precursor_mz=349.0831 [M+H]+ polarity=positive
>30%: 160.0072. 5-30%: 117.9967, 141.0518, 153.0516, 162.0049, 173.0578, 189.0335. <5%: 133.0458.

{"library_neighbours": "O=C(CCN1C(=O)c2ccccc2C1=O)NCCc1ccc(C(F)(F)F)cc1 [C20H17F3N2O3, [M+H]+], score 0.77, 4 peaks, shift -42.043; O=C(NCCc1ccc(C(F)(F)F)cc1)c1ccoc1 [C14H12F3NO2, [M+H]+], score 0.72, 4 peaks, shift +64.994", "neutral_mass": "348.0755", "formula": "C14H15F3N2O3S", "fragments": "173.0578 C9H8F3+, 160.0072 C5H6NO3S+", "groups": "sulfonamide; benzene ring; trifluoromethyl", "smiles": "Cc1noc(C)c1S(=O)(=O)NCCc1ccc(C(F)(F)F)cc1", "instrument": "Bruker timsTOF Pro 2", "collision_energy": "40 eV", "ccs": "161.7"}
